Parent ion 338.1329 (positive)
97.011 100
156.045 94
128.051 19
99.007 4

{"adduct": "[M+H]+", "formula": "C19H19N3OS", "smiles": "O=C(c1cccc2cccnc12)N1CCN(Cc2cccs2)CC1", "instrument": "Bruker timsTOF Pro 2", "collision_energy": "40 eV", "ccs": "178.8"}
